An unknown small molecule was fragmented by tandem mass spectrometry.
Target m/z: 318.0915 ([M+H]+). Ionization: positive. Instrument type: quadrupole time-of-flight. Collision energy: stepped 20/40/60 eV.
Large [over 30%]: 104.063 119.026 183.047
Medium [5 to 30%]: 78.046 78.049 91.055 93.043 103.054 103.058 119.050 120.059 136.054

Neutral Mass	317.0834
Precursor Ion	C15H16N3O3S+
Fragments	183.047 C9H11O2S+, 119.050 C8H7O+, 104.063 C8H8+, 103.054 C8H7+, 93.043 C5H5N2+, 91.055 C7H7+, 78.046 C6H6+
Diagnostic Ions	91.055 = benzyl/tropylium
Formula	C15H15N3O3S
Rdbe	10
Groups	amide; nitrile; benzene ring
Smiles	CS(=O)(=O)CC(NC(=O)c1cc(C#N)c[nH]1)c1ccccc1
